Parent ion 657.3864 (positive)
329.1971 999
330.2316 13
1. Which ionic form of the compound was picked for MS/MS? [2M+H]+
2. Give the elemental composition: C18H24N4O2
3. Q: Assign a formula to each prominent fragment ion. 329.1971 C18H25N4O2+
4. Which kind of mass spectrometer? Bruker timsTOF Pro 2
5. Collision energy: 20 eV
6. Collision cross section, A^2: 254.8
